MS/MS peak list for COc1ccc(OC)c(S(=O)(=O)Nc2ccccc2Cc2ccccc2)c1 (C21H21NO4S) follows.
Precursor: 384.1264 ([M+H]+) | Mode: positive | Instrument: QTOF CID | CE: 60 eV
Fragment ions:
77.0387 8
91.0547 9
104.0501 7
106.0659 56
117.0581 8
165.0707 29
167.0785 16
168.0813 13
180.0816 8
182.0970 100
CCS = 181.0
